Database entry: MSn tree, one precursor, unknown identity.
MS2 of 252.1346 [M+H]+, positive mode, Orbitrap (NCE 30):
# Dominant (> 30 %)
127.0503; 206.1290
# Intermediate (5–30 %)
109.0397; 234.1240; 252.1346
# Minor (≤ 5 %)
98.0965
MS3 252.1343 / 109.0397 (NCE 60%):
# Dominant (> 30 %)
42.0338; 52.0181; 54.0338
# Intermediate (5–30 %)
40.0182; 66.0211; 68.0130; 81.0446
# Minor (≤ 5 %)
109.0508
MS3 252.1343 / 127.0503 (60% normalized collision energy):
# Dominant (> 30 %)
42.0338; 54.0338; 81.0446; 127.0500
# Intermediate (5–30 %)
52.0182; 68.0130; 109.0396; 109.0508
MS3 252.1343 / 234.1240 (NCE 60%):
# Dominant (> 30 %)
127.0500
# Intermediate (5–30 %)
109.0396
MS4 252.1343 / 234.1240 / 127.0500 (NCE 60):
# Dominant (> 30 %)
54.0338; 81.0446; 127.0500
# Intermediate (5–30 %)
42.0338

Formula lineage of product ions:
C12H18N3O3+, minus C7H13NO2 gives C5H5N2O+
C12H18N3O3+, minus H2O gives C12H16N3O2+
{"formula": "C12H17N3O3", "smiles": "C1CCC(C)(C(=O)O)CN1C(=O)c1cn(C)cn1"}
